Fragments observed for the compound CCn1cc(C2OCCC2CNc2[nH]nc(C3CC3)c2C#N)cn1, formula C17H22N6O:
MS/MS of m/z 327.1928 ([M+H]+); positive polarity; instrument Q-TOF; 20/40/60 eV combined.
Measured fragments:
167.1185(100.0) 161.0829(32.0)
133.0532(10.2) 149.1082(7.6)
121.0769(6.0) 137.1076(4.2)
94.0657(4.2) 109.0773(3.2)
179.1185(2.4) 107.0607(2.0)
CCS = 181.1
